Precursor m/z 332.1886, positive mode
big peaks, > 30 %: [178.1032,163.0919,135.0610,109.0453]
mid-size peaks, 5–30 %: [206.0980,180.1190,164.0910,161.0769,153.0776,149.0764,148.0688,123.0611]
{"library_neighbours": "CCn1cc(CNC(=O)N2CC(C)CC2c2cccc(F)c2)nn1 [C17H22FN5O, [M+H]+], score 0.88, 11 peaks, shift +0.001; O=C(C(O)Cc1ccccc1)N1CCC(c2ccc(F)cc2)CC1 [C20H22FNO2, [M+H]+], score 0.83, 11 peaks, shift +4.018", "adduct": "[M+H]+", "formula": "C17H22FN5O", "fragments": "178.1032 C11H13FN+, 163.0919 C11H12F+, 135.0610 C9H8F+", "groups": "urea, benzene ring, pyrrolidine, aryl fluoride", "name": "N-[(1-ethyl-1H-1,2,3-triazol-4-yl)methyl]-2-(3-fluorophenyl)-3-methylpyrrolidine-1-carboxamide", "smiles": "n1nc(CNC(=O)N2CCC(C)C2c2cccc(F)c2)cn1CC", "instrument": "Bruker timsTOF Pro 2", "collision_energy": "40 eV", "ccs": "179.9"}
